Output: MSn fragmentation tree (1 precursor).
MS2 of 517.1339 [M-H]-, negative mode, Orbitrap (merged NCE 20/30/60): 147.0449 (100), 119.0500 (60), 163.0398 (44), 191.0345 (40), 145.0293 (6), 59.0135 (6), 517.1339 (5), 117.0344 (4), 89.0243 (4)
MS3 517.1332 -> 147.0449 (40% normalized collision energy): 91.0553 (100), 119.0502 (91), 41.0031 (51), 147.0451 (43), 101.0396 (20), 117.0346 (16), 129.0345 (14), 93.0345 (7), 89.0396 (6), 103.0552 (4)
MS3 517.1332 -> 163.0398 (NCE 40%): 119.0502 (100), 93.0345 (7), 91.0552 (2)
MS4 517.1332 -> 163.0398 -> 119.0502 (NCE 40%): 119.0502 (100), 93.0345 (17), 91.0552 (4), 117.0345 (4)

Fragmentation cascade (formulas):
C25H25O12- -(C16H18O10)-> C9H7O2-
C25H25O12- -(C16H18O9)-> C9H7O3- -(CO2)-> C8H7O-
Question: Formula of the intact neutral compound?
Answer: C25H26O12
Question: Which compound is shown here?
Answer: 10-O-Coumaroyl-10-O-deacetylasperuloside
Question: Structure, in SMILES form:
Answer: O=C(C=Cc1ccc(O)cc1)OCC1=CC2OC(=O)C3=COC(OC4OC(CO)C(O)C(O)C4O)C1C32
Question: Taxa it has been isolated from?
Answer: Daphniphyllum himalense, Daphniphyllum himalaense and others
